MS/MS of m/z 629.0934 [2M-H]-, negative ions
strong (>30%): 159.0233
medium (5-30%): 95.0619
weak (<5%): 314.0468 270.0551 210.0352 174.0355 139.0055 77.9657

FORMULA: C9H12F3N3O4S
SMILES: CCn1cc(S(=O)(=O)NC(CC(F)(F)F)C(=O)O)cn1
NAME: 2-(1-ethyl-1H-pyrazole-4-sulfonamido)-4,4,4-trifluorobutanoic acid
INSTRUMENT: Bruker timsTOF Pro 2
COLLISION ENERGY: 60 eV
CCS: 216.6
